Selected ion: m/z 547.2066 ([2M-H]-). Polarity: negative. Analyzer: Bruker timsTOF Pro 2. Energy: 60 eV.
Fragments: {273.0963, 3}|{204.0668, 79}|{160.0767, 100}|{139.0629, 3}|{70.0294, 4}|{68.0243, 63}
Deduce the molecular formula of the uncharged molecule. C13H14N4O3
Fragment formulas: 204.0668 C11H10NO3-; 160.0767 C10H10NO-; 139.0629 C5H7N4O-; 70.0294 C3H4NO-; 68.0243 C2H2N3-
Which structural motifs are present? carboxylic acid; amide; benzene ring
Output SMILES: c1(CNC(=O)CCn2cncn2)cccc(C(=O)O)c1
